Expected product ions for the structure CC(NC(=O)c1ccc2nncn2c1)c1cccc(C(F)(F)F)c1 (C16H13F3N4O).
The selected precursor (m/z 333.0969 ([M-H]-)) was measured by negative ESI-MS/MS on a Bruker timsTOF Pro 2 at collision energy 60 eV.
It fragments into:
peaks <- data.frame(mass = c(89.027, 90.035, 91.030, 92.026, 118.041, 145.028, 274.063, 301.069),
  h = c(9, 7, 44, 3, 100, 36, 3, 3))
CCS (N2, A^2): 177.7
